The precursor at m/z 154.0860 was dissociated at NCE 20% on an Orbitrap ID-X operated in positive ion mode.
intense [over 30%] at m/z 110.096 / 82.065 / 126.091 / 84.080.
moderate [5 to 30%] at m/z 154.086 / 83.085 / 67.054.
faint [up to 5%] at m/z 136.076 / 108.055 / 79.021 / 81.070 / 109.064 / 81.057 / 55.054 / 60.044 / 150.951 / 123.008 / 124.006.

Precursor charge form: [M+H]+. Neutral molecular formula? C8H11NO2. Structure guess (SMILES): c1cn(C)c(CC)c1C(=O)O. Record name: 2-ethyl-1-methyl-1H-pyrrole-3-carboxylic acid.
